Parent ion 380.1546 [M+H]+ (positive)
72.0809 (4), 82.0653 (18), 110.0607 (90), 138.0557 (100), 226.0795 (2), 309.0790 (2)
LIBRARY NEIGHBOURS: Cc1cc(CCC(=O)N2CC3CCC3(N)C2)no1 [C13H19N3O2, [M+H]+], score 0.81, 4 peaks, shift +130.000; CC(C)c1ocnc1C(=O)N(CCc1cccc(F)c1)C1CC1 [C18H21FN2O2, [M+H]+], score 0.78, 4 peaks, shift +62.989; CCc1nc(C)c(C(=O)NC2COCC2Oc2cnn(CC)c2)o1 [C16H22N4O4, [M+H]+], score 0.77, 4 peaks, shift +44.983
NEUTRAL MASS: 379.1463
FORMULA: C19H23ClFN3O2
FRAGMENTS: 138.0557 C7H8NO2+, 82.0653 C5H8N+, 72.0809 C4H10N+
RDBE: 9
SMILES: CCc1nc(C)c(C(=O)NCC(c2c(F)cccc2Cl)N2CCCC2)o1
INSTRUMENT: Bruker timsTOF Pro 2
COLLISION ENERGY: 40 eV
CCS: 189.1
